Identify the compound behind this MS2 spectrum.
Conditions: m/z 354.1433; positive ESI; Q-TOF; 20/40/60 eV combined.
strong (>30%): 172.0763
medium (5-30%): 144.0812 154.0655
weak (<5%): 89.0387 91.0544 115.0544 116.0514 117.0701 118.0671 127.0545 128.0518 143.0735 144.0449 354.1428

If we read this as [M+H]+, the neutral should be 354.1433 - 1.0073 = 353.1360 Da.
66 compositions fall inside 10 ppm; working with C17H18F3N3O2 (+2.6 ppm; RDBE 9).
Diagnostic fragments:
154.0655 C11H8N+, loss of C6H11F3N2O2
144.0812 C10H10N+, loss of C7H9F3N2O2
143.0735 C10H9N+, loss of C7H10F3N2O2
116.0514 C5H7FNO+, loss of C12H12F2N2O
115.0544 C9H7+, loss of C8H12F3N3O2
Substructures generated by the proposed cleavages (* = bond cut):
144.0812 *c1cc2ccccc2n1CC
143.0735 *c1cc2ccccc2n1CC
Answer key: 1-ethyl-N-[2-oxo-1-(2,2,2-trifluoroethyl)pyrrolidin-3-yl]-1H-indole-2-carboxamide (C17H18F3N3O2); SMILES CCn1c(C(=O)NC2CCN(CC(F)(F)F)C2=O)cc2ccccc21
